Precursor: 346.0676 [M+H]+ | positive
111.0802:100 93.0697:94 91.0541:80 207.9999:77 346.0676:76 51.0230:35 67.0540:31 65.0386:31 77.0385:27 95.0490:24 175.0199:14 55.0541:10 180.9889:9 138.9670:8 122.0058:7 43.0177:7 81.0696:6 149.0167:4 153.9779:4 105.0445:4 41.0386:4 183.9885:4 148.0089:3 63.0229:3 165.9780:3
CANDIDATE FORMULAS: C9H16ClF4NO6 (+0.3 ppm), C13H11ClF3N5O (-0.3 ppm), C16H15N3O2S2 (-0.7 ppm), C16H9F6NO (+4.3 ppm); 54 CHNOPSFCl formulas within 5 ppm
FORMULA: C16H15N3O2S2
DIAGNOSTIC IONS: 77.0385 = phenyl
RDBE: 11
SMILES: O=C(Nc1nc2ccc3scnc3c2s1)C1OCC2CCCC21
INSTRUMENT: Orbitrap ID-X, MSn scans merged into one pseudo-MS2
COLLISION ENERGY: merged NCE 20/40/45/60
